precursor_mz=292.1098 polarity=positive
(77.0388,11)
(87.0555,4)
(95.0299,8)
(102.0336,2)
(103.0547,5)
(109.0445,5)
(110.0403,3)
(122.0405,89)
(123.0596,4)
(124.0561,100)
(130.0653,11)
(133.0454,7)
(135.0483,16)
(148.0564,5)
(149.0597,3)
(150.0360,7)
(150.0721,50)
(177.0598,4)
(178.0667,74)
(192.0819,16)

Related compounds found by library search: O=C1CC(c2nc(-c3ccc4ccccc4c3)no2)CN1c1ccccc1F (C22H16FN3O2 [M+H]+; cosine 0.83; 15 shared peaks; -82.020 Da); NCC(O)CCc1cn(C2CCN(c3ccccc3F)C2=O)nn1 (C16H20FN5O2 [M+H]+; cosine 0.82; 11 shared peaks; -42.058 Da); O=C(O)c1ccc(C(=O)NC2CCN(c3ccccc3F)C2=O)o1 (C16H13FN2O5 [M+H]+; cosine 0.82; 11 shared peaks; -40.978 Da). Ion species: [M+H]+. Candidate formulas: C14H14FN3O3 (+2.1 ppm), C8H16F3N3O5 (-5.8 ppm), C14H14F5N (-7.3 ppm), C9H17N5O4S (+8.2 ppm), C12H14ClN7 (+8.9 ppm); 36 CHNOPSFCl formulas within 10 ppm. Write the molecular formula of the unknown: C14H14FN3O3. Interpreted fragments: 178.0667 C10H9FNO+, 150.0721 C9H9FN+, 135.0483 C8H6FN+, 124.0561 C7H7FN+, 122.0405 C7H5FN+. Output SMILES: COCc1noc(C2CC(=O)N(c3ccccc3F)C2)n1. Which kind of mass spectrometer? Bruker timsTOF Pro 2. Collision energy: 40 eV. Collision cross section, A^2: 164.1.
